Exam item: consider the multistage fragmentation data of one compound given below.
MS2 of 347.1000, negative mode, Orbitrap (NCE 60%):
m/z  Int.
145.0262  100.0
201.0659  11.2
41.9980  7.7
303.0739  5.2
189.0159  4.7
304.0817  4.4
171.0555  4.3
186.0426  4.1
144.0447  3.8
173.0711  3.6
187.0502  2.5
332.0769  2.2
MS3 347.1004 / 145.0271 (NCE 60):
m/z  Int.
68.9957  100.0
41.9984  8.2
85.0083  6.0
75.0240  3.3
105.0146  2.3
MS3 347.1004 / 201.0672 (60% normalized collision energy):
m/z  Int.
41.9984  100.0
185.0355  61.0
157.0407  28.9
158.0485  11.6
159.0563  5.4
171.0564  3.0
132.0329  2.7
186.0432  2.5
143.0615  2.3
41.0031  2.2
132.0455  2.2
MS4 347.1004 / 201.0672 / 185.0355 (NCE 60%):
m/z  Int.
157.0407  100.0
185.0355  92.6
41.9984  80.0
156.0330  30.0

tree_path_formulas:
C18H14F3N2O2-, minus C11H10N2O2 gives C7H4F3-
C18H14F3N2O2-, minus C7H5F3 gives C11H9N2O2-, minus CH4 gives C10H5N2O2-
adduct: [M-H]-
formula: C18H15F3N2O2
smiles: CN1C(=O)CCc2cc(NC(=O)c3ccc(C(F)(F)F)cc3)ccc21
